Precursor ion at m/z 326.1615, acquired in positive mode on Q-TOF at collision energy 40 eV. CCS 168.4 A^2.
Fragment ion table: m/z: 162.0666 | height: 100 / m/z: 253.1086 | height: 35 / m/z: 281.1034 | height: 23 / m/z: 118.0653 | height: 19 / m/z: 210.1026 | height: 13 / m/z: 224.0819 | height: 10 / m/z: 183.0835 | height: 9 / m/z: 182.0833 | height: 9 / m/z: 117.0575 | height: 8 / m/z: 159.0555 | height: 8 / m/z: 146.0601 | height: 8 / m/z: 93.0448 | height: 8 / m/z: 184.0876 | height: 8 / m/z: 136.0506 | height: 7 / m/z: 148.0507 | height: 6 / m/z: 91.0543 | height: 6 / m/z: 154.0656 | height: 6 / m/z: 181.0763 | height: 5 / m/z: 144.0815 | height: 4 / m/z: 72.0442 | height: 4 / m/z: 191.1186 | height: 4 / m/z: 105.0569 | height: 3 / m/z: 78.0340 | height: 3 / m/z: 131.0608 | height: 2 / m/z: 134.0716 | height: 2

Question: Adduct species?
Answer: [M+H]+
Question: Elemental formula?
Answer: C17H19N5O2
Question: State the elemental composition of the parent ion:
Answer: C17H20N5O2+
Question: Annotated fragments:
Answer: 281.1034 C15H13N4O2+; 253.1086 C14H13N4O+; 162.0666 C8H8N3O+; 159.0555 C9H7N2O+; 146.0601 C9H8NO+; 136.0506 C6H6N3O+; 118.0653 C8H8N+; 117.0575 C8H7N+
Question: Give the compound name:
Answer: N,N-dimethyl-3-[(2-{3-oxo-2H,3H-[1,2,4]triazolo[4,3-a]pyridin-2-yl}ethyl)amino]benzamide
Question: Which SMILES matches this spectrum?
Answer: CN(C)C(=O)c1cccc(NCCn2nc3ccccn3c2=O)c1
